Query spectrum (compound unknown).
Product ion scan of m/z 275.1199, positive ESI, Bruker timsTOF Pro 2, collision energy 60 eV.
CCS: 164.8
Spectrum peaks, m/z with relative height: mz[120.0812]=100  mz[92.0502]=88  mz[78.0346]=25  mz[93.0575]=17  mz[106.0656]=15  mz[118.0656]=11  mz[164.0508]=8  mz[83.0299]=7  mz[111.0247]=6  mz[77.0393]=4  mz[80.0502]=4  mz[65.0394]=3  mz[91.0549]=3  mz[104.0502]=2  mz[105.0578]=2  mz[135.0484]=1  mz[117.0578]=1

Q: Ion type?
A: [M+H]+
Q: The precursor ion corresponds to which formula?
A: C15H16FN2O2+
Q: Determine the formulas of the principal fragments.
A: 164.0508 C9H7FNO+; 120.0812 C8H10N+; 118.0656 C8H8N+; 106.0656 C7H8N+; 93.0575 C6H7N+
Q: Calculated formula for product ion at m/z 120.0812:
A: C8H10N+
Q: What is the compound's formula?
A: C15H15FN2O2
Q: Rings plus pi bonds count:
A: 9
Q: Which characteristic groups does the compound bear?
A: amide; phenol; benzene ring; pyridine; aryl fluoride
Q: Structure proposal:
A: O=C(CCCc1ccccn1)Nc1cc(F)ccc1O
